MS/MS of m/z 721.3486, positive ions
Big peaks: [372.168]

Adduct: [2M+Na]+
Formula: C21H23N3O2
Fragments: 372.168 C21H23N3NaO2+
Instrument: Bruker timsTOF Pro 2
Collision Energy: 20/40/60 eV combined
Ccs: 261.8
